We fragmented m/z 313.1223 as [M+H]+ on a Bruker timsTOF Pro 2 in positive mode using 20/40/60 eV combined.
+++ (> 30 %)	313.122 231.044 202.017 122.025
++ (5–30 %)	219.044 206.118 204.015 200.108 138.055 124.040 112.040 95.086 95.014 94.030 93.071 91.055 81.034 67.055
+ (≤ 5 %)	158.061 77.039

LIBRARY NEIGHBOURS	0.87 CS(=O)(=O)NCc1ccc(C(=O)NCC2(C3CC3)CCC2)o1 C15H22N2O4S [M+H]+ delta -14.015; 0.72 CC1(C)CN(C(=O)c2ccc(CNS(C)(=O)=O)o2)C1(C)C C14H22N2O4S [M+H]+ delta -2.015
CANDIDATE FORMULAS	C22H16O2 (0.0 ppm), C14H20N2O4S (+2.1 ppm), C9H18ClF5N4 (+3.2 ppm), C11H24N2O4S2 (-8.7 ppm), C12H19F3N2O2S (+9.9 ppm); 50 CHNOPSFCl formulas within 10 ppm
FORMULA	C14H20N2O4S
FRAGMENTS	231.044 C8H11N2O4S+; 202.017 C7H8NO4S+; 122.025 C6H4NO2+; 95.086 C7H11+; 95.014 C5H3O2+
GROUPS	amide; sulfonamide; furan
SMILES	CS(=O)(=O)NCc1ccc(C(=O)NCC2CC=CCC2)o1
